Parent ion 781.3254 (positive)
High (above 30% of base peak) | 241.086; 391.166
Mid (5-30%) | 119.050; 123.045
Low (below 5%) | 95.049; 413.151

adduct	[2M+H]+
formula	C23H22N2O4
groups	amide; benzene ring
smiles	CC(=O)Nc1ccc(NC(=O)c2ccccc2OCCOc2ccccc2)cc1
instrument	Bruker timsTOF Pro 2
collision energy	40 eV
ccs	267.8
